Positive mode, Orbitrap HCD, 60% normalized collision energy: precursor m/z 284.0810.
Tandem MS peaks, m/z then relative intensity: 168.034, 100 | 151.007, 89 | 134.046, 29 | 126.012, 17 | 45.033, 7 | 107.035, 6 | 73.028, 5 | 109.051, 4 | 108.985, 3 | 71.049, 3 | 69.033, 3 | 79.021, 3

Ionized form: [M+H]+. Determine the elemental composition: C10H13N5O3S. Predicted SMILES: Nc1nc(S)c2ncn(C3CC(O)C(CO)O3)c2n1.
